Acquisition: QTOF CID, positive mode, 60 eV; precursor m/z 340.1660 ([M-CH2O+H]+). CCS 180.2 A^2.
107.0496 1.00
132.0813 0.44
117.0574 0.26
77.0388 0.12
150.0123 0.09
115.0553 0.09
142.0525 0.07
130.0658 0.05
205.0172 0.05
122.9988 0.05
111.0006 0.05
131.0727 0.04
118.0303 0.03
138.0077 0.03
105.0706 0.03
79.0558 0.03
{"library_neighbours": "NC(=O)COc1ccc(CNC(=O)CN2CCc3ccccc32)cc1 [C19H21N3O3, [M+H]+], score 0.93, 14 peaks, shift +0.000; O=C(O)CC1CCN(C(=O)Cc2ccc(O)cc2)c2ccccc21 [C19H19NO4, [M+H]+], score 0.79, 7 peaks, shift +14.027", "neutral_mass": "369.1689", "candidate_formulas": "C20H23N3O4 (+1.2 ppm), C14H24N7O3P (+4.0 ppm), C10H24ClF4N7O (+7.0 ppm), C17H24F5NO2 (-9.3 ppm); 67 CHNOPSFCl formulas within 10 ppm", "formula": "C20H23N3O4", "fragments": "132.0813 C9H10N+, 131.0727 C9H9N+, 130.0658 C9H8N+, 115.0553 C9H7+, 107.0496 C7H7O+, 105.0706 C8H9+, 79.0558 C6H7+, 77.0388 C6H5+", "diagnostic_ions": "77.0388 = phenyl", "name": "2-(3,4-dihydro-2H-1,5-benzodioxepin-7-yl)-N-(6-methoxypyridin-3-yl)pyrrolidine-1-carboxamide", "smiles": "COc1ccc(NC(=O)N2CCCC2c2ccc3c(c2)OCCCO3)cn1"}
